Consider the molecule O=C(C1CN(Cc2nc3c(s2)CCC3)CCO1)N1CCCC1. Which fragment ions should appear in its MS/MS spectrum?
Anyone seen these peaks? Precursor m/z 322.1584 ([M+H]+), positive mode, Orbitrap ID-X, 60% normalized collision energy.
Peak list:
strong (>30%): 138.0374 152.0163
medium (5-30%): 72.0807 84.0807 86.0600 96.0440 97.0106 100.0757 124.0213 126.0914 185.1290 197.1290
weak (<5%): 70.0650 88.0753 111.0264
